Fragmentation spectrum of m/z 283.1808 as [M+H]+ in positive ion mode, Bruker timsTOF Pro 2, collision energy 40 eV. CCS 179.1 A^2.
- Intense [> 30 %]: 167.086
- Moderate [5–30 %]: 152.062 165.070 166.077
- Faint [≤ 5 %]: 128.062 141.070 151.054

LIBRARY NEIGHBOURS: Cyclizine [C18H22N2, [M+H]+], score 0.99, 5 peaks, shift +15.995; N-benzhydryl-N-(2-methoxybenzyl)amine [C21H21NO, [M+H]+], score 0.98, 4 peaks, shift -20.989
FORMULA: C18H22N2O
SMILES: CC(C)NC(=O)CNCc1cccc(-c2ccccc2)c1
